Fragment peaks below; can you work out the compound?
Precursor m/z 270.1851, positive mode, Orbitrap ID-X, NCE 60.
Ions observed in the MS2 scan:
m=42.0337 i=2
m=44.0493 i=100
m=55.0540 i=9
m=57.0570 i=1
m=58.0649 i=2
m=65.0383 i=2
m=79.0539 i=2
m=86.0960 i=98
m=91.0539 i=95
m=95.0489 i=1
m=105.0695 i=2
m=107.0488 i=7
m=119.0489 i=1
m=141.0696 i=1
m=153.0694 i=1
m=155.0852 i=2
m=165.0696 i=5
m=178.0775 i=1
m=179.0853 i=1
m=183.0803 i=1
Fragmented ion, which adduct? [M+H]+
Molecular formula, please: C18H23NO
Proposed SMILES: CNCCCCOc1ccccc1Cc1ccccc1
Structure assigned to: Bifemelane
